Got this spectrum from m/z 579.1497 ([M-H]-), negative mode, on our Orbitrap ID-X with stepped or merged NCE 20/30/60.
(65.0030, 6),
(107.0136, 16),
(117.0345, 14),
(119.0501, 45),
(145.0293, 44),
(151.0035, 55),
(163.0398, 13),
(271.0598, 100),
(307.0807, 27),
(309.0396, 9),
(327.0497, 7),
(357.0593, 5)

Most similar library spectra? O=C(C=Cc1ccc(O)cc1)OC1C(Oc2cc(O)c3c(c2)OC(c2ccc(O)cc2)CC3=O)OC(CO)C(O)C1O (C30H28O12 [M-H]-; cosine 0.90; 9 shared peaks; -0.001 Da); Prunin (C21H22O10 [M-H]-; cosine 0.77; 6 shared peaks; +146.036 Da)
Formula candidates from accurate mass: C30H28O12 (-1.9 ppm), C28H18F6N8 (+1.9 ppm), C29H26F2N4O5S (-3.8 ppm); 411 CHNOPSFCl formulas within 5 ppm
Which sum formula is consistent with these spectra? C30H28O12
Assign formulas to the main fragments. 307.0807 C15H15O7-; 271.0598 C15H11O5-; 151.0035 C7H3O4-; 145.0293 C9H5O2-; 119.0501 C8H7O-
So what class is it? Flavonoids / Flavonoid glycosides
Q: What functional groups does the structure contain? ester; ketone; phenol; alcohol; benzene ring
Enter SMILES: O=C(C=Cc1ccc(O)cc1)OC1C(O)C(CO)OC(Oc2cc(O)c3c(c2)OC(c2ccc(O)cc2)CC3=O)C1O
Proper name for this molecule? 7-[3-O-(4-Hydroxycinnamoyl)-beta-D-glucopyranosyloxy]-4',5-dihydroxyflavanone
From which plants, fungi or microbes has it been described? Mabea fistulifera, Mabea caudata
